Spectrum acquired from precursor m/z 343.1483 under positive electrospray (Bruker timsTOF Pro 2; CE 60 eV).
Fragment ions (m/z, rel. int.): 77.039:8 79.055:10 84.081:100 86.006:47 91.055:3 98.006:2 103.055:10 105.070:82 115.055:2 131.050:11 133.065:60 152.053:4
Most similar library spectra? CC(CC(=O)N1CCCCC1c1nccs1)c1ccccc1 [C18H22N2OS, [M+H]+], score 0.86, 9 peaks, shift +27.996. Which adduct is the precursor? [M+H]+. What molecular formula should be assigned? C19H22N2O2S. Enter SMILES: c1cccc2c1OCCC2CC(=O)N1CCCCC1c1nccs1. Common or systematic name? 2-(3,4-dihydro-2H-1-benzopyran-4-yl)-1-[2-(1,3-thiazol-2-yl)piperidin-1-yl]ethan-1-one.
